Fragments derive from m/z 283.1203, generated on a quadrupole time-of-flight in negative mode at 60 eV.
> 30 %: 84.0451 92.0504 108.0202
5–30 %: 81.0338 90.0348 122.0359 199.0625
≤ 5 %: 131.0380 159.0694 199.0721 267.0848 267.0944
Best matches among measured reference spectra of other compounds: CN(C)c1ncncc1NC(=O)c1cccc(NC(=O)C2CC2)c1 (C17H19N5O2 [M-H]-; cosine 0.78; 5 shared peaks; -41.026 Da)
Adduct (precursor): [M-H]-
Determine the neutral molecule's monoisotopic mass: 284.1273
Chemical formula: C15H16N4O2
Write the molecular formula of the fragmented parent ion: C15H15N4O2-
Elucidated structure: c1ccc(NC(=O)C2CC2)cc1C(=O)Nc1ccn(C)n1
